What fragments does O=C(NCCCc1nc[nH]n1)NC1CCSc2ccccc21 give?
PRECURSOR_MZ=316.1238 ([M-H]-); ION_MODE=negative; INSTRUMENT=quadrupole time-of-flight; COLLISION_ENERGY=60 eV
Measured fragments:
```text
81.0333 <58>
94.0417 <12>
96.0572 <10>
108.0569 <42>
123.0673 <9>
125.0836 <100>
```
CCS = 173.6
